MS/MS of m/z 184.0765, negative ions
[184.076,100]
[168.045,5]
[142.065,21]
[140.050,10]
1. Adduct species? [M-H]-
2. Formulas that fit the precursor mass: C12H11NO (-1.6 ppm), C4H13ClFN5 (-3.1 ppm)
3. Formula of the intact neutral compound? C12H11NO
4. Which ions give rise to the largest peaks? 168.045 C11H6NO-; 142.065 C10H8N-; 140.050 C10H6N-
5. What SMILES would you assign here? CC(=O)C=Cc1c[nH]c2ccccc12
6. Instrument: Orbitrap ID-X
7. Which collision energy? stepped or merged NCE 20/60
